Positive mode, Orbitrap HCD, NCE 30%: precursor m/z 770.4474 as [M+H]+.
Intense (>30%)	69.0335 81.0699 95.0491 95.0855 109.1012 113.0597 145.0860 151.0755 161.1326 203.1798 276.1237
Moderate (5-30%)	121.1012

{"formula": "C43H63NO11", "groups": "lactone, alcohol, methoxy", "smiles": "COC1CC(OC2C(C)=CCC3CC(CC4(CCC(C)C(C5CCCCC5)O4)O3)OC(=O)C3C=C(C)C(=NO)C4OCC(=CC=CC2C)C34O)OC(C)C1O", "name": "selamectin"}
